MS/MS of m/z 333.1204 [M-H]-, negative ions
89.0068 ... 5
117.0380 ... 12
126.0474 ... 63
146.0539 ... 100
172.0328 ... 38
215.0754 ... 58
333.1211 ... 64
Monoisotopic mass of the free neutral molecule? 334.1275
Formula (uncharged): C13H20F2N4O2S
Fragment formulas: 215.0754 C8H9F2N4O-, 172.0328 C6H4F2N3O-, 146.0539 C5H6F2N3-, 126.0474 C5H5FN3-, 117.0380 C5H9OS-, 89.0068 C3H5OS-
Q: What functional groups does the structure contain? urea; thioether; pyrazole
Identify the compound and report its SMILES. Cn1cc(NC(=O)NCCOC2CCSCC2)c(C(F)F)n1
Which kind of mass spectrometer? Bruker timsTOF Pro 2
Which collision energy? 20 eV
CCS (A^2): 177.4
